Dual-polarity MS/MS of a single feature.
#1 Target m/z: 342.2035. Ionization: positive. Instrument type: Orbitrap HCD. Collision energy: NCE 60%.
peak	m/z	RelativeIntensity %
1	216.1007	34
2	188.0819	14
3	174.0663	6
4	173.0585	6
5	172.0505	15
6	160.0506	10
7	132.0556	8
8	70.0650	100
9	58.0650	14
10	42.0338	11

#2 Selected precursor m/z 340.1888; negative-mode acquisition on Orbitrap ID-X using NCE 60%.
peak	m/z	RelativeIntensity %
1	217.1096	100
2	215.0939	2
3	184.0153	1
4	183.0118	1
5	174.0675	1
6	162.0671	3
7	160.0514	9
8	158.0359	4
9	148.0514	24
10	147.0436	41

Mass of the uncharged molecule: 341.1962 from 342.2035 as [M+H]+, 341.1961 from 340.1888 as [M-H]-.
{"formula": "C17H23N7O", "fragments": "from the [M-H]- precursor, 217.1096 C11H13N4O-, 160.0514 C8H6N3O-, 158.0359 C8H4N3O-, 148.0514 C7H6N3O-, 147.0436 C7H5N3O-", "smiles": "CC(C)c1n[nH]c(CN2CCN(c3cccc4[nH]c(=O)[nH]c34)CC2)n1"}
